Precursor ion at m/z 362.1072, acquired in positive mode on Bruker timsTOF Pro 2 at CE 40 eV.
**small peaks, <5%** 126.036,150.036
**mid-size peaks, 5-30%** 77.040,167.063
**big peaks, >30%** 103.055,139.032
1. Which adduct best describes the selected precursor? [M+H]+
2. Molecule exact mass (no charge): 361.0993
3. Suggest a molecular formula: C18H17ClFN3O2
4. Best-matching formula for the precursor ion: C18H18ClFN3O2+
5. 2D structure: CC(NCc1nc(COc2ccc(F)cc2)no1)c1ccccc1Cl
